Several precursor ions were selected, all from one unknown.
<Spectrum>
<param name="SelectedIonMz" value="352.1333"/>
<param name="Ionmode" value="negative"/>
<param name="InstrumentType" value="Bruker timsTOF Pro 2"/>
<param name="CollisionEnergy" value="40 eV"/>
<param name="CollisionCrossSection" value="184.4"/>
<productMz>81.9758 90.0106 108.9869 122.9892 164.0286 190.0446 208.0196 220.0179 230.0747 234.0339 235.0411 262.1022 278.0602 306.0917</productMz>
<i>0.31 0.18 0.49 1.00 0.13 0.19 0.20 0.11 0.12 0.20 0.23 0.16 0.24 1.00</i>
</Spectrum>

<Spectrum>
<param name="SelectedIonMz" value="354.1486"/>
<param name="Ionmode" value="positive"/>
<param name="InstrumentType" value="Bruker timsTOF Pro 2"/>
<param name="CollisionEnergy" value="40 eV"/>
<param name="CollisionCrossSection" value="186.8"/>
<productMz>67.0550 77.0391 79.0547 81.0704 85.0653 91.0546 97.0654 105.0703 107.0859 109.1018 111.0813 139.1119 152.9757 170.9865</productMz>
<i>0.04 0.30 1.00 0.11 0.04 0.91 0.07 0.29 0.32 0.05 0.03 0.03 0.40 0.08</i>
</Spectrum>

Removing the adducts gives 353.1406 from 352.1333 as [M-H]-, 353.1413 from 354.1486 as [M+H]+.
Composition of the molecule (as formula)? C16H23N3O4S. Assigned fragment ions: from the [M-H]- precursor, 306.0917 C14H16N3O3S-; 278.0602 C12H12N3O3S-; 208.0196 C8H6N3O2S-; 108.9869 C4HN2S-; 81.9758 C3NS-. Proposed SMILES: CCOC(=O)Nc1scnc1C(=O)NC1C(C)C(OC)C12CCC2.
